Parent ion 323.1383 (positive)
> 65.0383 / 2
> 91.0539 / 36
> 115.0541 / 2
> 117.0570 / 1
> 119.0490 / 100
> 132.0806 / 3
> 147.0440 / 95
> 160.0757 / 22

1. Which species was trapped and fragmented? [M+H]+
2. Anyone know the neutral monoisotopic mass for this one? 322.1317
3. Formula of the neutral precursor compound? C19H18N2O3
4. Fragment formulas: 160.0757 C10H10NO+, 147.0440 C9H7O2+, 132.0806 C9H10N+, 119.0490 C8H7O+, 91.0539 C7H7+
5. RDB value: 12
6. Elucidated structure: O=C(C=Cc1ccc(O)cc1)NCCc1c[nH]c2ccc(O)cc12
7. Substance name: N-(p-Coumaroyl) Serotonin
8. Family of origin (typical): Asteraceae
9. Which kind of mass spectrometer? Orbitrap ID-X
10. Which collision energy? NCE 60
